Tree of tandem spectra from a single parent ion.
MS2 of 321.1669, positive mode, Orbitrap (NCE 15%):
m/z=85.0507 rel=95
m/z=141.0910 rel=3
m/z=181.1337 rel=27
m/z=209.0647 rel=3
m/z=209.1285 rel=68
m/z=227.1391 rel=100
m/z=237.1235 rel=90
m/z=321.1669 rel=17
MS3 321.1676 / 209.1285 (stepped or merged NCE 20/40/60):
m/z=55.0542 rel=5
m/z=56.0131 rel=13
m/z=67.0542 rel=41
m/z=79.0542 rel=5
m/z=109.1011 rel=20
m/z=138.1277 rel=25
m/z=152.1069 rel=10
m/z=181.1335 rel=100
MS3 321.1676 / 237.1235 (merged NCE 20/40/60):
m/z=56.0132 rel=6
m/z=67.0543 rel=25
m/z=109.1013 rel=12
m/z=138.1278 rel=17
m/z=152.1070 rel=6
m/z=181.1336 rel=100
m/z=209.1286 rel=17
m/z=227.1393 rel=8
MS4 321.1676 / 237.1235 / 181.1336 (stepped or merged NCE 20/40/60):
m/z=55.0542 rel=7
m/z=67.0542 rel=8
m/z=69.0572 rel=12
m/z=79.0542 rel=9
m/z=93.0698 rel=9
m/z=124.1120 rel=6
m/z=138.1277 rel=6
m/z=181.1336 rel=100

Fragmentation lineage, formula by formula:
C14H21N6O3+, minus C3H4N4O gives C11H17N2O2+
C14H21N6O3+, minus C2H4N4 gives C12H17N2O3+, minus C2O2 gives C10H17N2O+
{"adduct": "[M+H]+", "formula": "C14H20N6O3", "smiles": "CCC1CCC2(CC1)NC(=O)N(CC(=O)Nc1ncn[nH]1)C2=O"}
